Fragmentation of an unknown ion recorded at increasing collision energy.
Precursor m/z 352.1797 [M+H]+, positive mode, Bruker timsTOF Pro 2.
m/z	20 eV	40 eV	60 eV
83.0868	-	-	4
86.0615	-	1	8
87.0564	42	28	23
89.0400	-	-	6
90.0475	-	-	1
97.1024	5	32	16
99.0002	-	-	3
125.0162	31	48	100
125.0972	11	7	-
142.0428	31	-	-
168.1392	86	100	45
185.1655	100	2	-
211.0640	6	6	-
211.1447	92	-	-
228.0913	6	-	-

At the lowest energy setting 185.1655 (C10H21N2O+) is the base peak; at the highest, 125.0162 (C7H6Cl+) is.
Fragments: 211.1447 C11H19N2O2+; 185.1655 C10H21N2O+; 168.1392 C10H18NO+; 142.0428 C7H9ClN+; 125.0972 C8H13O+; 125.0162 C7H6Cl+; 97.1024 C7H13+; 87.0564 C3H7N2O+
Formula: C18H26ClN3O2
Smiles: c1cc(Cl)ccc1CNC(=O)NCCNC(=O)CC1CCCCC1
